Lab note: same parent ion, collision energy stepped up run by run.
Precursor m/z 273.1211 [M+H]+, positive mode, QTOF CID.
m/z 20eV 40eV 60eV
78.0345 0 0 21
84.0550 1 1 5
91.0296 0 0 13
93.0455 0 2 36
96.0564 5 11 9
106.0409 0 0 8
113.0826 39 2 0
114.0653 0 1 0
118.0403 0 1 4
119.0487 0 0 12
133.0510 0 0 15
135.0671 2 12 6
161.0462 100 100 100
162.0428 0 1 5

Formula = C11H12N8O
Smiles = Cc1n[nH]c(CNC(=O)Nc2nc3ccccn3n2)n1
